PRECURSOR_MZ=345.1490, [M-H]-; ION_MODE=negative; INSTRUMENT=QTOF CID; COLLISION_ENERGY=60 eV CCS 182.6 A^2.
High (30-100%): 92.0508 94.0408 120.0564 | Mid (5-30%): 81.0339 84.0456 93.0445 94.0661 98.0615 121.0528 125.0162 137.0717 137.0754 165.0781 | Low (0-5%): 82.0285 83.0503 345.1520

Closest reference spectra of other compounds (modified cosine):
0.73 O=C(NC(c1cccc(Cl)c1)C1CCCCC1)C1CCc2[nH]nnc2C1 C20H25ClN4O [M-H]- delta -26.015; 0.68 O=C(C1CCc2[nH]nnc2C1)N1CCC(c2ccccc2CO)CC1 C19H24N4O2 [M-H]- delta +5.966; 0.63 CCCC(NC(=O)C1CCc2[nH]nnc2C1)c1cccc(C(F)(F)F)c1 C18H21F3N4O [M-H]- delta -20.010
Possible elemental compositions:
C13H20F2N6O3 (-0.6 ppm), C18H23ClN4O (+0.7 ppm), C23H22O3 (-1.8 ppm), C14H24FN4O3P (-2.1 ppm), C18H22N2O5 (+9.8 ppm); 66 CHNOPSFCl formulas within 10 ppm
Which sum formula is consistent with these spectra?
C18H23ClN4O
Which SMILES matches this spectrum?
CC(C)(CNC(=O)C1CCc2[nH]nnc2C1)Cc1cccc(Cl)c1
